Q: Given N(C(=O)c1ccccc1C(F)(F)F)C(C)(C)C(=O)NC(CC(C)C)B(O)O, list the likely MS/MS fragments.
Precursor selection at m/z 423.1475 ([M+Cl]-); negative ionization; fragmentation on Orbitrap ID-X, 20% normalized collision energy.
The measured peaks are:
405.1366 = 5%,
387.1699 = 30% C17H23BF3N2O4-,
369.1592 = 100% C17H21BF3N2O3-,
41.0190 = 2%
